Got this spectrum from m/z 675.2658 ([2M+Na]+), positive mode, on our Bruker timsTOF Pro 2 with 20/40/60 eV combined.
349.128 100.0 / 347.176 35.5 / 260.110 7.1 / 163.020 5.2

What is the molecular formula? C17H18N4O3
